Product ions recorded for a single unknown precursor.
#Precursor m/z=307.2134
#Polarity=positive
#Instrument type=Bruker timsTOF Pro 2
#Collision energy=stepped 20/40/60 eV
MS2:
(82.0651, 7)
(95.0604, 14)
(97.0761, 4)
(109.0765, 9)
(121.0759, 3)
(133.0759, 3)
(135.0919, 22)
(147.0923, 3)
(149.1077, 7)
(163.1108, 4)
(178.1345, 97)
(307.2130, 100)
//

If [M+H]+ is correct, the neutral compound is 307.2134 - 1.0073 = 306.2061 Da.
Tolerance 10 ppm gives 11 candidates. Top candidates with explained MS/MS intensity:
C16H26N4O2 +1.8 ppm, 100%
C14H31N2O3P -3.6 ppm, 62%
C9H23FN10O +6.8 ppm, 78%
On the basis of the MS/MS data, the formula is C16H26N4O2 (+1.8 ppm; 6 rings and double bonds).
Sub-formulas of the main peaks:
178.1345 C10H16N3+, loss of C6H11NO2
149.1077 C9H13N2+, loss of C7H14N2O2
135.0919 C8H11N2+, loss of C8H16N2O2
109.0765 C6H9N2+, loss of C10H18N2O2
97.0761 C5H9N2+, loss of C11H18N2O2
95.0604 C5H7N2+, loss of C11H20N2O2
82.0651 C5H8N+, loss of C11H19N3O2
Give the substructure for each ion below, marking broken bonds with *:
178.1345 *CN1CCCC(c2cc(C)[nH]n2)C1
149.1077 *CCCC(C*)c1cc(C)[nH]n1
97.0761 *C(*)c1cc(C)[nH]n1
95.0604 *C(*)c1cc(C)[nH]n1
ID: Cc1cc(C2CCCN(CC(=O)NC3CCOCC3)C2)n[nH]1  FORMULA: C16H26N4O2
